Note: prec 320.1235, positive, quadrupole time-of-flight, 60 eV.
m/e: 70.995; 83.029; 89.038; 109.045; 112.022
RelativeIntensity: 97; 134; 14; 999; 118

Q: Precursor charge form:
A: [M+H]+
Q: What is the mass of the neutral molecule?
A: 319.1155
Q: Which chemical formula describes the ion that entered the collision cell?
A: C16H19FN3OS+
Q: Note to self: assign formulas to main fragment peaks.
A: 112.022 C5H6NS+; 109.045 C7H6F+
Q: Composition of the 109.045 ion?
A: C7H6F+
Q: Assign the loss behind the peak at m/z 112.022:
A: C11H13FN2O
Q: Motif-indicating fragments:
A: 109.045 = fluorobenzyl
Q: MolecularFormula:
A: C16H18FN3OS
Q: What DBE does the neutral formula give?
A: 9
Q: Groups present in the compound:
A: urea, benzene ring, thiazole, aryl fluoride
Q: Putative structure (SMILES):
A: Cc1nc(CNC(=O)N(Cc2ccccc2F)C2CC2)cs1
